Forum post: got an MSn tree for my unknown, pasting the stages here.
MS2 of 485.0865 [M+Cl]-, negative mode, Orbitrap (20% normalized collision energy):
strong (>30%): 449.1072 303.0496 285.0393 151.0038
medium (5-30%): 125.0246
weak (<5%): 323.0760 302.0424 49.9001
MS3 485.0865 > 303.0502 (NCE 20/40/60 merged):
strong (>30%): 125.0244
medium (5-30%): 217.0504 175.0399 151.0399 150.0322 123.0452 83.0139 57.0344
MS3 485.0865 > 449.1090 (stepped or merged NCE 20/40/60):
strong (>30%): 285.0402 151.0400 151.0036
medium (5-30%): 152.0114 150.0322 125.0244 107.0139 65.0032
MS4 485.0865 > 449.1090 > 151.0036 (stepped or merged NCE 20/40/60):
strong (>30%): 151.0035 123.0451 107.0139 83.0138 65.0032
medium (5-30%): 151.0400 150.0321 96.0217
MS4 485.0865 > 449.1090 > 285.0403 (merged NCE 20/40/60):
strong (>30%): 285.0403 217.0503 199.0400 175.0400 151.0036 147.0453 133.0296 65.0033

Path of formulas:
C21H22ClO11- -(C6H11ClO4)-> C15H11O7-
C21H22ClO11- -(ClH)-> C21H21O11- -(C14H18O7)-> C7H3O4-
C21H22ClO11- -(ClH)-> C21H21O11- -(C6H12O5)-> C15H9O6-
{"formula": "C21H22O11", "class": "Flavonoids / Flavonoid glycosides", "np_class": "Shikimates and Phenylpropanoids / Flavonoids", "smiles": "CC1OC(OC2C(=O)c3c(O)cc(O)cc3OC2c2ccc(O)c(O)c2)C(O)C(O)C1O", "name": "Astilbin", "reported_from": "Smilax glabra, Vitis vinifera, among others"}
